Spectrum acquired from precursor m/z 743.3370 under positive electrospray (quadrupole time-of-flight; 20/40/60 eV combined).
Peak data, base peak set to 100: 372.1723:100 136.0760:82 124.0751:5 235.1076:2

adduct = [2M+H]+
neutral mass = 371.1645
formula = C20H22FN3O3
fragments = 372.1723 C20H23FN3O3+, 136.0760 C8H10NO+, 124.0751 C7H10NO+
smiles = Cc1cc(C)c(CNC(=O)C2CC(=O)N(c3ccc(C)c(F)c3)C2)c(=O)[nH]1
